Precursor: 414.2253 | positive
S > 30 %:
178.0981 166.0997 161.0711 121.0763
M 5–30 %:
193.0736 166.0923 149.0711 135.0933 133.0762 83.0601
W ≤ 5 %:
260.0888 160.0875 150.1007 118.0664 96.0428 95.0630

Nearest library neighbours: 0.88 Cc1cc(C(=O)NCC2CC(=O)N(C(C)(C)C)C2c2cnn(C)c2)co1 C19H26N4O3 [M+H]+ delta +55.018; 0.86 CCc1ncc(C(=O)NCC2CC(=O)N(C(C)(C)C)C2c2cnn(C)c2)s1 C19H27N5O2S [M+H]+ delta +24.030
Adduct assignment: [M+H]+
What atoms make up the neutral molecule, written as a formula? C20H27N7O3
Product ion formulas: 178.0981 C9H12N3O+; 166.0997 C8H12N3O+; 161.0711 C9H9N2O+; 133.0762 C8H9N2+; 121.0763 C7H9N2+
Suggested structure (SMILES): Cn1cc(C2C(CNc3c(C#N)c(=O)n(C)c(=O)n3C)CC(=O)N2C(C)(C)C)cn1
MS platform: Bruker timsTOF Pro 2
CE: 40 eV
CCS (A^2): 203.0
